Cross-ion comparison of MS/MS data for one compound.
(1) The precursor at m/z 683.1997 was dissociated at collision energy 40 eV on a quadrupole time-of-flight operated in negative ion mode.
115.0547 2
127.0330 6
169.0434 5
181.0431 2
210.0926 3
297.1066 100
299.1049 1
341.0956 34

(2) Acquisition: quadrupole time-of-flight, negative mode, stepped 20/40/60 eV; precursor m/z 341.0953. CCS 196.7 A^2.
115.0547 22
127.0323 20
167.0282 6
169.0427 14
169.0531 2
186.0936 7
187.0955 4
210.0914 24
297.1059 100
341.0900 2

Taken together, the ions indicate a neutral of 342.1035 from 683.1997 as [2M-H]-; 342.1026 from 341.0953 as [M-H]-.
Empirical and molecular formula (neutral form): C18H18N2O3S
Major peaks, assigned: from the [2M-H]- precursor, 297.1066 C17H17N2OS-; 169.0434 C7H9N2OS-; 127.0330 C5H7N2S-
What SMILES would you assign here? O=C(O)c1csc(CCNC(=O)C2CC23CCc2ccccc23)n1
